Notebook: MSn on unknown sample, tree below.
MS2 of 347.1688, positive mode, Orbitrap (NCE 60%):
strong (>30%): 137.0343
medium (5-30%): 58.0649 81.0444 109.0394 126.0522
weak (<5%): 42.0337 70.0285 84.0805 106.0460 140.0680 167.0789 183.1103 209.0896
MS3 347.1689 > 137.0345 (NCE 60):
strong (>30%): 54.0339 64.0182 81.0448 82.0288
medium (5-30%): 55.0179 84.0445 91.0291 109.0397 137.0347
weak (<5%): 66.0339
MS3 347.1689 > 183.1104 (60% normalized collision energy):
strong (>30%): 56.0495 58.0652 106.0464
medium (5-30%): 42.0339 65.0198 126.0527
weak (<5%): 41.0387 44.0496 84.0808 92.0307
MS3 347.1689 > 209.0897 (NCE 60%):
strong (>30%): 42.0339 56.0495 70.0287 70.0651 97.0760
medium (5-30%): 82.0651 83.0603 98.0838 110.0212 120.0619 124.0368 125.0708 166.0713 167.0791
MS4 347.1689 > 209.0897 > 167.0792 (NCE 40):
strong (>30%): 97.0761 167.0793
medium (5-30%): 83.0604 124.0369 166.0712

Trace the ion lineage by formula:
C15H22F3N4O2+ -(C9H17F3N2)-> C6H5N2O2+
C15H22F3N4O2+ -(C8H8N2O2)-> C7H14F3N2+
C15H22F3N4O2+ -(C7H10N2O)-> C8H12F3N2O+ -(C2H2O)-> C6H10F3N2+
What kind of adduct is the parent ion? [M+H]+. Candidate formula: C15H21F3N4O2. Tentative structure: CCOc1ncccc1NC(=O)N1CCN(CC(F)(F)F)C(C)C1.
